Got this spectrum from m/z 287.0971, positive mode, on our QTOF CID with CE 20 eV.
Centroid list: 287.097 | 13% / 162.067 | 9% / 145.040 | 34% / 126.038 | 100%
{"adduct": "[M+H]+", "neutral_mass": "286.0888", "candidate_formulas": "C14H14N4OS (+3.5 ppm), C10H22O5S2 (-3.6 ppm), C10H20ClFN2O2S (-6.9 ppm), C11H12F2N4O3 (+7.3 ppm), C11H10N8O2 (-10.0 ppm); 39 CHNOPSFCl formulas within 10 ppm", "formula": "C14H14N4OS", "fragments": "162.067 C8H8N3O+; 145.040 C8H5N2O+; 126.038 C6H8NS+", "smiles": "Cc1cnc(C(C)NC(=O)c2cccc3cn[nH]c23)s1"}
